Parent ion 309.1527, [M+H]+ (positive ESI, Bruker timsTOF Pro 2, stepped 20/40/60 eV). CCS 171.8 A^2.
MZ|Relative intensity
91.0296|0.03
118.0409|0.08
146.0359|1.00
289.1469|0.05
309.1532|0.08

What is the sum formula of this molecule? C15H18F2N4O
Best-matching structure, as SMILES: c1nn2cccnc2c1C(=O)NC(C)C1CCC(F)(F)CC1
